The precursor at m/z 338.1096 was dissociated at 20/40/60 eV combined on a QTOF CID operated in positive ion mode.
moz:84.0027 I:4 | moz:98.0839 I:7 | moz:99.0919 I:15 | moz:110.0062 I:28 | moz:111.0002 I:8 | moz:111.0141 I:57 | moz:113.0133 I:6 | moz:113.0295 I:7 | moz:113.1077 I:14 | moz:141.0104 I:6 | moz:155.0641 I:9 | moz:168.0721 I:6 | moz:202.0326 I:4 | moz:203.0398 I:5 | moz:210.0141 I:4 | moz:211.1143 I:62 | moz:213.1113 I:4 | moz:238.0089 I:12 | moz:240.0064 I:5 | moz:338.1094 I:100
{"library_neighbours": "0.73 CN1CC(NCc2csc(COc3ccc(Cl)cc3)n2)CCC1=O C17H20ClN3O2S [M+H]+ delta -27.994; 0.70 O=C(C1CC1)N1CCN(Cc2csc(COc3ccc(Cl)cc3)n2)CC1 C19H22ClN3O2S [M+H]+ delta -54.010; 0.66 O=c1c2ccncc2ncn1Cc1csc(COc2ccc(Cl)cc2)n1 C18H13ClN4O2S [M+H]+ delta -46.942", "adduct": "[M+H]+", "neutral_mass": "337.1016", "formula": "C16H20ClN3OS", "fragments": "238.0089 C11H9ClNOS+, 113.1077 C6H13N2+, 111.0141 C5H5NS+, 110.0062 C5H4NS+, 99.0919 C5H11N2+", "smiles": "CC1CN(Cc2csc(COc3ccc(Cl)cc3)n2)CCN1"}
